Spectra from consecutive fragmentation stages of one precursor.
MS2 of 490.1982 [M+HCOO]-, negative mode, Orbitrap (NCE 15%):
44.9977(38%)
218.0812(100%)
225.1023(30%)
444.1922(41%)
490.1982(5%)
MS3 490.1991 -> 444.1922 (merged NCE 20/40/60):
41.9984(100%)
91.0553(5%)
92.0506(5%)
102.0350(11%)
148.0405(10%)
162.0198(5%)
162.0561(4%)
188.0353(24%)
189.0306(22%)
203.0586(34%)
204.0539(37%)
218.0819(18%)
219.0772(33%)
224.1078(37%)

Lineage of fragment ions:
C27H28N3O6- -(CH2O2)-> C26H26N3O4-
1. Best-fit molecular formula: C26H27N3O4
2. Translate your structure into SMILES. COc1ccc(N2CC(NC(=O)NC(c3ccccc3)c3ccccc3)CC2=O)cc1OC
